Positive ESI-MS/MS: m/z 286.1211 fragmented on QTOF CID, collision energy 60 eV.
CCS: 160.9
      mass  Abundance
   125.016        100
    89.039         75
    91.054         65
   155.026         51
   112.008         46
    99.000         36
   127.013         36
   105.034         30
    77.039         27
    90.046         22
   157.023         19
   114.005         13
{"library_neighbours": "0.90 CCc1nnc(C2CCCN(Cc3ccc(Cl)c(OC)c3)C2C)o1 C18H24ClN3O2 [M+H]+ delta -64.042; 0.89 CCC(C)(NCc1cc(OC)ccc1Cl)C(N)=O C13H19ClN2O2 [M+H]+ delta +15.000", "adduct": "[M+H]+", "neutral_mass": "285.1132", "formula": "C14H20ClNO3", "fragments": "155.026 C8H8ClO+; 125.016 C7H6Cl+; 112.008 C6H5Cl+; 105.034 C7H5O+; 99.000 C5H4Cl+; 91.054 C7H7+; 89.039 C7H5+; 77.039 C6H5+", "smiles": "COc1ccc(Cl)c(CN2CC(OC)CC2CO)c1"}
